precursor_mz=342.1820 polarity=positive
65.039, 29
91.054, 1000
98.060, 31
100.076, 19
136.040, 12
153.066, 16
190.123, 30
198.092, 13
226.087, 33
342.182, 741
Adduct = [M+H]+
Neutral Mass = 341.1739
Candidate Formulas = C10H25FN7O3P (+2.0 ppm), C19H23N3O3 (+2.3 ppm), C9H21F2N9O3 (+3.5 ppm), C10H28N7O2PS (-4.6 ppm), C17H20FN7 (-5.0 ppm); 41 CHNOPSFCl formulas within 10 ppm
Formula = C19H23N3O3
Fragments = 190.123 C12H16NO+; 98.060 C5H8NO+; 91.054 C7H7+
Smiles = Cn1ccc(C(=O)NCC2CN(Cc3ccccc3)CCO2)cc1=O
Name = N-[(4-benzylmorpholin-2-yl)methyl]-1-methyl-2-oxo-1,2-dihydropyridine-4-carboxamide
Instrument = Bruker timsTOF Pro 2
Collision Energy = stepped 20/40/60 eV
Ccs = 181.2
